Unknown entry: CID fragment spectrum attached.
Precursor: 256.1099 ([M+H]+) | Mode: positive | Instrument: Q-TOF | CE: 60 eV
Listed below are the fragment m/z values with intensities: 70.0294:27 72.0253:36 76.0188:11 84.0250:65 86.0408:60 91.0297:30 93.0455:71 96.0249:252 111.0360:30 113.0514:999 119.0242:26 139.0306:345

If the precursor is [M+H]+, then M = 256.1099 - 1.0073 = 255.1026 Da.
At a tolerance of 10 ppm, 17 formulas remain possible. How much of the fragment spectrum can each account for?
C12H18NO3P +0.8 ppm, 79%
C11H14FN3O3 +2.8 ppm, 100%
C9H19FNO4P -3.7 ppm, 65%
C9H11F2N7 -7.0 ppm, 82%
Consensus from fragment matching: C11H14FN3O3 (+2.8 ppm error, RDBE 6).
Given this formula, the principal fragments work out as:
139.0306 C6H4FN2O+, loss of C5H11NO2
113.0514 C5H6FN2+, loss of C6H9NO3
111.0360 C5H4FN2+, loss of C6H11NO3
96.0249 C5H3FN+, loss of C6H12N2O3
Cleavage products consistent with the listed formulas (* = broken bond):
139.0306 *C(=O)Nc1ccncc1F
113.0514 *Nc1ccncc1F
111.0360 *Nc1ccncc1F
96.0249 *c1ccncc1F
What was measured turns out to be O=C(Nc1ccncc1F)N1CCOCC1CO, i.e. C11H14FN3O3.
